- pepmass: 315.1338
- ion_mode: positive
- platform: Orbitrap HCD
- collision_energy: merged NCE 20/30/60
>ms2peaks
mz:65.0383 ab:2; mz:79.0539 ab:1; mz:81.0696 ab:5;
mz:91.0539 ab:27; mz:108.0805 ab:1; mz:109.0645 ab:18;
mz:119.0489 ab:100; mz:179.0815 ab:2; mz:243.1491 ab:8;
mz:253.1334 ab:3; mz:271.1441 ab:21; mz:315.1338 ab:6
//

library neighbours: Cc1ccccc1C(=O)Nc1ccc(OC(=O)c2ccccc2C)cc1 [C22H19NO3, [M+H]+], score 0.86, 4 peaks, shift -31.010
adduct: [M+H]+
formula: C17H18N2O4
precursor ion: C17H19N2O4+
fragments: 271.1441 C16H19N2O2+, 243.1491 C15H19N2O+, 119.0489 C8H7O+, 91.0539 C7H7+
smiles: Cc1ccc(C(=O)N2CCC(c3ocnc3C(=O)O)CC2)cc1
